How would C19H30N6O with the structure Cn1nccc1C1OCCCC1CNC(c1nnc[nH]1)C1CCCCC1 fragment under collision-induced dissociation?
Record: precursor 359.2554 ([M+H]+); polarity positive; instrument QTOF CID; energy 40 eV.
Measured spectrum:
tall [> 30 %]: [95.086 [C7H11+], 124.113 [C8H14N+], 164.119 [C9H14N3+], 165.103 [C9H13N2O+], 167.118 [C9H15N2O+], 181.134 [C10H17N2O+]]
medium [5–30 %]: [85.065 [C5H9O+], 95.061 [C5H7N2+], 96.058, 111.067 [C4H7N4+], 126.128 [C8H16N+], 137.071 [C7H9N2O+], 163.123 [C10H15N2+], 179.118 [C10H15N2O+], 193.145 [C10H17N4+], 290.223 [C17H28N3O+]]
CCS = 185.8
